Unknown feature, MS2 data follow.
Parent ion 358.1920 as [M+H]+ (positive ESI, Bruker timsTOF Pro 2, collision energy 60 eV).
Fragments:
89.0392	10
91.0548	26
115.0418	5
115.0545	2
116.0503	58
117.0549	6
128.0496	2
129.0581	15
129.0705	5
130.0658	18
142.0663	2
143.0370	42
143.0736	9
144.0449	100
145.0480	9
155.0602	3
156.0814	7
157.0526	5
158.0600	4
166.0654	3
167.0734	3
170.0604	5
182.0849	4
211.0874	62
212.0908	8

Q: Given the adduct [M+H]+, what is the neutral mass? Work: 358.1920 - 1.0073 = 357.1847 Da.
Accurate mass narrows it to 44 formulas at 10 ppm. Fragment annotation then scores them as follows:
C15H25ClFN7 +0.9 ppm, 90%
C20H24FN3O2 -1.5 ppm, 95%
C23H23N3O +1.7 ppm, 95%
C13H21F2N9O +2.8 ppm, 78%
C20H27N3OS -7.7 ppm, 95%
Coverage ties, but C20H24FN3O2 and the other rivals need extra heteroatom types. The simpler C23H23N3O is right (+1.7 ppm; RDBE 14).
Fragment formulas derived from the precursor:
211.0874 C13H11N2O+, loss of C10H13N
144.0449 C9H6NO+, loss of C14H18N2
143.0370 C9H5NO+, loss of C14H19N2
116.0503 C8H6N+, loss of C15H18N2O
91.0548 C7H7+, loss of C16H17N3O; benzyl/tropylium
Candidate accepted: N#CCCCn1cc(C(=O)N(Cc2ccccc2)C2CC2)c2ccccc21, C23H23N3O.
